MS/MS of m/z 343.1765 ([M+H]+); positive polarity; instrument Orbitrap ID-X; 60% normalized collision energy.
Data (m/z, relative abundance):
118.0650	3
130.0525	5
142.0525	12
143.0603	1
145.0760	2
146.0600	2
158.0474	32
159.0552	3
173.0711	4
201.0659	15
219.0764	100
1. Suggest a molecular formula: C18H22N4O3
2. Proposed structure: COc1ccc(-n2ccc(C(=O)NC3(C(N)=O)CCCCC3)n2)cc1
